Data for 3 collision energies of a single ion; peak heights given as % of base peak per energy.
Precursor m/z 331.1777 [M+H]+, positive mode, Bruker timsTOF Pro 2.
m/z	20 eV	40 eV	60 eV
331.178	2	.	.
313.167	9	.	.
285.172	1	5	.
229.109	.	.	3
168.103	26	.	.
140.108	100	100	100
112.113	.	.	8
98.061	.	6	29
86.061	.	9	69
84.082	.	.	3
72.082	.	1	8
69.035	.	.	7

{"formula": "C17H22N4O3", "smiles": "Cc1ccc(-c2cc(NC(=O)C(C(C)C)N3CCCC3=O)[nH]n2)o1"}
